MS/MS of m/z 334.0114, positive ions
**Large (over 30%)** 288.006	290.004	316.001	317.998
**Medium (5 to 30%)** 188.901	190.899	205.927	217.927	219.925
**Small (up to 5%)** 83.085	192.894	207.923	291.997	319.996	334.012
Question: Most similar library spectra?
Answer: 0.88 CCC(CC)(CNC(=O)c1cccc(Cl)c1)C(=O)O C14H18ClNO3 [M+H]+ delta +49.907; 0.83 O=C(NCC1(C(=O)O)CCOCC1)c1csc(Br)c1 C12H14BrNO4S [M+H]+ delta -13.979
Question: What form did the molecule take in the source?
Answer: [M+H]+
Question: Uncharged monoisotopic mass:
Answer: 333.0034
Question: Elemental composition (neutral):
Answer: C12H16BrNO3S
Question: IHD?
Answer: 5
Question: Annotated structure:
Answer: CCC(CC)(CNC(=O)c1csc(Br)c1)C(=O)O
Question: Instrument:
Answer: Bruker timsTOF Pro 2
Question: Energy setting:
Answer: 20 eV
Question: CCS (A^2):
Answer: 166.7
